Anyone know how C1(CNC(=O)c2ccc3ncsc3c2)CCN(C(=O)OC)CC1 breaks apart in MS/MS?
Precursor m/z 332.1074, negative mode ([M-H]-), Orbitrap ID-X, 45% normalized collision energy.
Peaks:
No.,m/z,Relative,label
1,332.1050,2,
2,258.1044,2,
3,218.0284,10,
4,188.9893,3,
5,173.9784,2,
6,152.0169,2,
7,134.0063,100,
8,41.9980,15,CNO-
